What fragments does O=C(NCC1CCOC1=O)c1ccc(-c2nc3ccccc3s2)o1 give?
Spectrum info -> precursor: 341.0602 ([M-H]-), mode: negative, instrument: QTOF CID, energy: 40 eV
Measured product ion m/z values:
158.007 999
172.022 107
174.001 40
200.017 305
